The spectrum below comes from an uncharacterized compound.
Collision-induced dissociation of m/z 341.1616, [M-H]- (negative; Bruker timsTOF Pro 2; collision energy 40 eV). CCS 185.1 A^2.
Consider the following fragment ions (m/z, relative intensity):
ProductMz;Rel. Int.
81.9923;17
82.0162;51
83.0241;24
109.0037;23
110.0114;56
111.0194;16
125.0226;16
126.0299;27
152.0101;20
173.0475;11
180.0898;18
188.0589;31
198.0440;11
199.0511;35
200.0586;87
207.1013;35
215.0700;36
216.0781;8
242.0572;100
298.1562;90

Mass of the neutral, [M-H]- basis: 341.1616 + 1.0073 = 342.1689 Da
Within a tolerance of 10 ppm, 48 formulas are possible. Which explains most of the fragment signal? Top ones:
C18H22N4O3 -0.9 ppm, 100%
C13H23ClN8O +1.6 ppm, 98%
C12H23N8O2P +2.1 ppm, 92%
C9H27N8O2PS -7.8 ppm, 90%
Most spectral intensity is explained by C18H22N4O3; it sits at -0.9 ppm with RDBE 10.
Going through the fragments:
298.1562 C17H20N3O2-, loss of isocyanic acid (CHNO)
242.0572 C12H8N3O3-, loss of C6H13N
152.0101 C5H2N3O3-, loss of C13H19N
126.0299 C4H4N3O2-, loss of C14H17NO
111.0194 C4H3N2O2-, loss of C14H18N2O
110.0114 C4H2N2O2-, loss of C14H19N2O
109.0037 C4HN2O2-, loss of C14H20N2O
83.0241 C3H3N2O-, loss of C15H18N2O2
82.0162 C3H2N2O-, loss of C15H19N2O2
Product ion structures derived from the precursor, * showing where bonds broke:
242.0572 *c1c(C(=O)N(*)Cc2ccccc2)[nH]c(=O)[nH]c1=O
152.0101 *C(=O)c1[nH]c(=O)[nH]c(=O)c1N
126.0299 *c1[nH]c(=O)[nH]c(=O)c1N
111.0194 *c1[nH]c(=O)[nH]c(=O)c1*
Match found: C18H22N4O3 / Nc1c(C(=O)N(Cc2ccccc2)C2CCCCC2)[nH]c(=O)[nH]c1=O
